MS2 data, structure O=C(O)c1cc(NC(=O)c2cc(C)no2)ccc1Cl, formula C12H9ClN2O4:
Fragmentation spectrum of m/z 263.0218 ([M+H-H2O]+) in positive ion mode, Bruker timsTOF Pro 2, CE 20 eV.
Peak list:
abundant, over 30%	179.9857 [C8H3ClNO2+]	194.0012	263.0224 [C12H8ClN2O3+]
less abundant, 5 to 30%	82.0286 [C4H4NO+]	110.0243 [C5H4NO2+]	138.0105 [C7H5ClN+]	166.0059 [C8H5ClNO+]	179.0378 [C9H8ClN2+]	207.0333 [C10H8ClN2O+]	235.0285 [C11H8ClN2O2+]
low abundance, up to 5%	130.0288	150.0118	154.9905 [C7H4ClO2+]	166.9907 [C8H4ClO2+]	200.0576 [C11H8N2O2+]	208.0197
CCS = 156.0
